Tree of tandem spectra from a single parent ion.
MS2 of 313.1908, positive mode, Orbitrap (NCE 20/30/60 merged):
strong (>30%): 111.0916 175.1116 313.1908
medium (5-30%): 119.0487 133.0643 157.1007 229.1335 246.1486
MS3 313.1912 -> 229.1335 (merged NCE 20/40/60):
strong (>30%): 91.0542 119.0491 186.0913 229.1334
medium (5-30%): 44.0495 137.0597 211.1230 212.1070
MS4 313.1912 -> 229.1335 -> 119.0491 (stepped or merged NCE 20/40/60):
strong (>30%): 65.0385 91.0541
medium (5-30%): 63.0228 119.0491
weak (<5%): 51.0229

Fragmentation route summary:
C19H25N2O2+ -(C5H8O)-> C14H17N2O+ -(C6H10N2)-> C8H7O+
ADDUCT: [M+H]+
FORMULA: C19H24N2O2
SMILES: CC1(C)CCc2cc(CC(=O)NCCn3cccc3)ccc2O1
